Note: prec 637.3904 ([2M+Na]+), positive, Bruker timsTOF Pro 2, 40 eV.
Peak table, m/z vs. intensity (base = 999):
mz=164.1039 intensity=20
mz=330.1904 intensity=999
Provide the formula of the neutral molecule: C15H25N5O2
Annotated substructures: urea, pyrrolidine
Proposed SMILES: C1CCC(C2CCCN2C(=O)NCc2nn(CC)nc2C)O1
